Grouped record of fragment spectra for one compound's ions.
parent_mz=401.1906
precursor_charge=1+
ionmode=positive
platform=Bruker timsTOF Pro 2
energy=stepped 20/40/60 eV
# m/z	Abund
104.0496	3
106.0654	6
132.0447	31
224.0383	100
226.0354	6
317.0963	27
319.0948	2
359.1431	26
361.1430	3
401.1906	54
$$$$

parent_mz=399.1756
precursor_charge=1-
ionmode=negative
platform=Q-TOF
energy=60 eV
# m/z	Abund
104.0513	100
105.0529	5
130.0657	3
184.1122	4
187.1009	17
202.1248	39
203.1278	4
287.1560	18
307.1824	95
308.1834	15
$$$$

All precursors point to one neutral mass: 400.1833 from 401.1906 as [M+H]+; 400.1829 from 399.1756 as [M-H]-.
Formula: C22H28N2O3S
Fragments: from the [M+H]+ precursor, 132.0447 C8H6NO+; 106.0654 C7H8N+
Smiles: CC(C)c1cccc(C(C)C)c1NC(=O)c1ccc(N2CCCS2(=O)=O)cc1
